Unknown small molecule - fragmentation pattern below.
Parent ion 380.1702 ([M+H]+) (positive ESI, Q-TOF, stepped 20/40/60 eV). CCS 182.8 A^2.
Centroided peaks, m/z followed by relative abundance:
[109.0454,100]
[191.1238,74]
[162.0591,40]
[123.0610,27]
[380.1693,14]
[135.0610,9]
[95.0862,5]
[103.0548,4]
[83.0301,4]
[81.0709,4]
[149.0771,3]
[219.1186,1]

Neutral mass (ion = [M+H]+): 380.1702 - 1.0073 = 379.1629 Da.
75 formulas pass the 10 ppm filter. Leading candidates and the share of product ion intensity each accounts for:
C15H21F4N5O2 -0.6 ppm, 100%
C20H24ClF2N3 +0.6 ppm, 100%
C20H26FNO3S +3.1 ppm, 100%
While C20H26FNO3S and C15H21F4N5O2 explain an equal share of the peaks, the assignment goes to C20H26FNO3S (+3.1 ppm, RDBE 8).
Which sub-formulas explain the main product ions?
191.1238 C13H16F+, loss of C7H11NO3S
162.0591 C6H12NO2S+, loss of C14H15FO
135.0610 C9H8F+, loss of C11H19NO3S
123.0610 C8H8F+, loss of C12H19NO3S
109.0454 C7H6F+, loss of C13H21NO3S; fluorobenzyl
103.0548 C8H7+, loss of C12H20FNO3S
95.0862 C7H11+, loss of C13H16FNO3S
81.0709 C6H9+, loss of C14H18FNO3S
Annotation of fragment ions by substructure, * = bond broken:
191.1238 *C1(Cc2cccc(F)c2)CCCCC1
162.0591 *N1CC2CCS(=O)(=O)C2C1
109.0454 *Cc1cccc(F)c1
95.0862 *CC1(*)CCCCC1
In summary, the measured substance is O=C(N1CC2CCS(=O)(=O)C2C1)C1(Cc2cccc(F)c2)CCCCC1, of composition C20H26FNO3S.
Exact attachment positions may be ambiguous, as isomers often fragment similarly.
